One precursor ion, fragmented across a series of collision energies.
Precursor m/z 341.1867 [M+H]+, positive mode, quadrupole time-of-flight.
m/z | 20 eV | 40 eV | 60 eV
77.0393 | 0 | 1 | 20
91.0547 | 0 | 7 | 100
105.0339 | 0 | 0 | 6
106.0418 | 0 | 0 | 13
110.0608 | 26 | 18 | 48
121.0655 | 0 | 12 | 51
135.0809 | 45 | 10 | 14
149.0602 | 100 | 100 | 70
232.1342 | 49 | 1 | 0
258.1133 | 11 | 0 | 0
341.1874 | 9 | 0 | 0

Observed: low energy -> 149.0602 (C9H9O2+) base peak; high energy -> 91.0547 (C7H7+) base peak.
1. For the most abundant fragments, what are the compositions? 232.1342 C14H18NO2+, 149.0602 C9H9O2+, 135.0809 C9H11O+, 121.0655 C8H9O+, 110.0608 C6H8NO+, 106.0418 C7H6O+, 91.0547 C7H7+, 77.0393 C6H5+
2. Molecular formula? C20H24N2O3
3. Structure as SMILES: COc1cc(C(=O)N2CCC(Oc3ccncc3C)CC2)ccc1C
